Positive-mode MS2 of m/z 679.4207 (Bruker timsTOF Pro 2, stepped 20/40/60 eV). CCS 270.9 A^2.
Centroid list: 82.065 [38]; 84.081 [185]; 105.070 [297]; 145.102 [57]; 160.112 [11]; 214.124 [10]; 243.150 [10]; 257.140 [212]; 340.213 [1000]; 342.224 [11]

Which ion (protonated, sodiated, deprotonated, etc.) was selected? [2M+H]+
Formula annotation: C19H25N5O
Identify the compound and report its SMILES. Cc1cccc(CN(C(=O)c2cn(C3CCNCC3)nn2)C2CC2)c1
